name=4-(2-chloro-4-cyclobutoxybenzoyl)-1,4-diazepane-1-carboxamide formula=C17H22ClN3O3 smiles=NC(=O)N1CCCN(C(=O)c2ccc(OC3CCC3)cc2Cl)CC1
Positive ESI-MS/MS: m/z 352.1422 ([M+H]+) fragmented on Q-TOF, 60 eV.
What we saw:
strong (>30%): 154.9903 [C7H4ClO2+]
medium (5-30%): 98.9999 [C5H4Cl+] 126.9953 [C6H4ClO+]
weak (<5%): 72.9842
